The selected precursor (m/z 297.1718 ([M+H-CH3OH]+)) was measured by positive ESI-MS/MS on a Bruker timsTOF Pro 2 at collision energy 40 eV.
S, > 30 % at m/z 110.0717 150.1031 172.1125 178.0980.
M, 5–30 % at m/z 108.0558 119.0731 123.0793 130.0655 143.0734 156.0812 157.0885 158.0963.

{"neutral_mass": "328.1899", "precursor_ion": "C17H21N4O+", "fragments": "178.0980 C9H12N3O+; 172.1125 C12H14N+; 158.0963 C11H12N+; 156.0812 C11H10N+; 150.1031 C8H12N3+; 143.0734 C10H9N+; 110.0717 C5H8N3+; 108.0558 C5H6N3+", "formula": "C18H24N4O2", "rdbe": "9", "groups": "lactam; methoxy; aniline nitrogen; benzene ring; pyrazole", "name": "3-{[3-(1-methoxyethyl)phenyl]amino}-1-(1-methyl-1H-pyrazol-4-yl)piperidin-2-one", "smiles": "COC(C)c1cccc(NC2CCCN(c3cnn(C)c3)C2=O)c1"}
